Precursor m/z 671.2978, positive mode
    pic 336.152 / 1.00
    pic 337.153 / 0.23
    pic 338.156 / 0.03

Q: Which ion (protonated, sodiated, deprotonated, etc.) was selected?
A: [2M+H]+
Q: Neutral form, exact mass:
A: 335.1445
Q: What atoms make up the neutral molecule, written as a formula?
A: C17H19F2N3O2
Q: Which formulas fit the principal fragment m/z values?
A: 336.152 C17H20F2N3O2+
Q: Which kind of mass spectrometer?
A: Bruker timsTOF Pro 2
Q: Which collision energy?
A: 20 eV
Q: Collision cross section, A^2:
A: 252.7
